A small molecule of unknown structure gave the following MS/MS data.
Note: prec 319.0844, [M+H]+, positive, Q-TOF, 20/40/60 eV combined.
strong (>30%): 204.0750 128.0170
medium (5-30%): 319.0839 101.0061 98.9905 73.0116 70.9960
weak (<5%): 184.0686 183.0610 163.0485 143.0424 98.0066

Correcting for [M+H]+, the parent compound comes out at 319.0844 - 1.0073 = 318.0771 Da.
Elemental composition C12H13F3N4OS (+2.9 ppm, RDBE 7), picked from 76 formulas within 10 ppm.
The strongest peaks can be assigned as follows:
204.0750 C8H9F3N3+, loss of C4H5NOS
184.0686 C8H8F2N3+, loss of C4H6FNOS
128.0170 C5H6NOS+, loss of C7H8F3N3
98.9905 C4H3OS+, loss of C8H11F3N4
Best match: N-[(3-methoxy-1,2-thiazol-4-yl)methyl]-N,4-dimethyl-6-(trifluoromethyl)pyrimidin-2-amine (C12H13F3N4OS), SMILES COc1nscc1CN(C)c1nc(C)cc(C(F)(F)F)n1
